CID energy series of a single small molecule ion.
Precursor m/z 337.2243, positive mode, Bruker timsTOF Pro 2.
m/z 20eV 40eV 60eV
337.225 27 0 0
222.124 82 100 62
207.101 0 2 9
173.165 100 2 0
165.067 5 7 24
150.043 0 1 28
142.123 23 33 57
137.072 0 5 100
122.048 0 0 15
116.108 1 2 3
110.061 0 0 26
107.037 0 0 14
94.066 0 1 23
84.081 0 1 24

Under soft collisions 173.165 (C9H21N2O+) leads; under hard collisions 137.072 (C7H9N2O+) leads.
Question: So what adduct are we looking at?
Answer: [M+H]+
Question: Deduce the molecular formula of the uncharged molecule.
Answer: C17H28N4O3
Question: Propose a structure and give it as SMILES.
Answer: COc1ccc(NC(=O)N(C)CCN2CC(C)OC(C)C2)c(C)n1
